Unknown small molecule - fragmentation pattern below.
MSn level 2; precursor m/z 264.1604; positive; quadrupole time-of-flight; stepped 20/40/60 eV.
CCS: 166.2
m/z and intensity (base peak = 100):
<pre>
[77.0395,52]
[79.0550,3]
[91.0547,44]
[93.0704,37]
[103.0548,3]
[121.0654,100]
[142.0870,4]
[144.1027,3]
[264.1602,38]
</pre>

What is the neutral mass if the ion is [M+H]+? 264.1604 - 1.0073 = 263.1531 Da.
Within 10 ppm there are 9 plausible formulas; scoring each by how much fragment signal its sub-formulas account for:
C8H21N7OS +1.1 ppm, 16%
C15H21NO3 +3.7 ppm, 79%
C13H18FN5 -5.7 ppm, 35%
C9H22N5O2P +7.6 ppm, 40%
C8H18FN7O2 +9.6 ppm, 19%
Scoring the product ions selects C15H21NO3 (mass error +3.7 ppm, RDBE 6).
Fragment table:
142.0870 C7H12NO2+, loss of C8H10O
121.0654 C8H9O+, loss of C7H13NO2
93.0704 C7H9+, loss of C8H13NO3
91.0547 C7H7+, loss of C8H15NO3; benzyl/tropylium
77.0395 C6H5+, loss of C9H17NO3; phenyl
Parts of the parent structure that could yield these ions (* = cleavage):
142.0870 *N1CC(C)CC(C(=O)O)C1
121.0654 *Cc1ccc(CO)cc1
77.0395 *c1ccc(*)cc1
Record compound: 1-{[4-(hydroxymethyl)phenyl]methyl}-5-methylpiperidine-3-carboxylic acid [C15H21NO3] CC1CC(C(=O)O)CN(Cc2ccc(CO)cc2)C1
